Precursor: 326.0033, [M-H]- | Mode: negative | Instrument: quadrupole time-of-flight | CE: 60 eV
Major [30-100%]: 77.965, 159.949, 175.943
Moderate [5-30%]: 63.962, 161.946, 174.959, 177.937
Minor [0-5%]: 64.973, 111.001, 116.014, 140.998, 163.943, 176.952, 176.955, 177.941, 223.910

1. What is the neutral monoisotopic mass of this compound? 327.0099
2. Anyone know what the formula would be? C11H15Cl2NO4S
3. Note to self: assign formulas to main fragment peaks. 111.001 C6H4Cl-; 77.965 NO2S-; 63.962 O2S-
4. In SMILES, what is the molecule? CCC(CO)NS(=O)(=O)c1ccc(Cl)c(Cl)c1OC
5. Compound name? 3,4-dichloro-N-(1-hydroxybutan-2-yl)-2-methoxybenzene-1-sulfonamide
